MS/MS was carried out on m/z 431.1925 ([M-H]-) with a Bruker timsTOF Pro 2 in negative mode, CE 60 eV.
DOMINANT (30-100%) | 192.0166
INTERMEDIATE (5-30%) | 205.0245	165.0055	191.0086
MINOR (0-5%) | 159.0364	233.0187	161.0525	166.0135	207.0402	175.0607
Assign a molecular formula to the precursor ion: C22H28FN4O2S-
Neutral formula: C22H29FN4O2S
Functional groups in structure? amide, tertiary amine, thioether, benzene ring, morpholine, imidazole, aryl fluoride
Elucidated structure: O=C(CSc1ncc(-c2ccc(F)cc2)[nH]1)NCC1(N2CCOCC2)CCCCC1
Name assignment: 2-{[5-(4-fluorophenyl)-1H-imidazol-2-yl]sulfanyl}-N-{[1-(morpholin-4-yl)cyclohexyl]methyl}acetamide
